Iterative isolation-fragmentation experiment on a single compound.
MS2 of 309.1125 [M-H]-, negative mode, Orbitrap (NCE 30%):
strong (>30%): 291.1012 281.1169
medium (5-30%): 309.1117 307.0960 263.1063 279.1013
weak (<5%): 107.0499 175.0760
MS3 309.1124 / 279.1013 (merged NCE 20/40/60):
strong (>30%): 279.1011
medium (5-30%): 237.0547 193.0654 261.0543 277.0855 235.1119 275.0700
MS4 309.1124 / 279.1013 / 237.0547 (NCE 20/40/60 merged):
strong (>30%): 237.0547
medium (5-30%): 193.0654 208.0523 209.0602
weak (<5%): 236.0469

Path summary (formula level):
C19H17O4-, minus CH2O gives C18H15O3-, minus C3H6 gives C15H9O3-
Elemental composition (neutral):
C19H18O4
Compound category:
Phenanthrenes and derivatives / Phenanthrols
Known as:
1,7,8-trihydroxy-3-methyl-2,3,4,7-tetrahydro-1H-benzo[a]anthracen-12-one
Suggested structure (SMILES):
CC1Cc2ccc3c(c2C(O)C1)C(=O)c1cccc(O)c1C3O
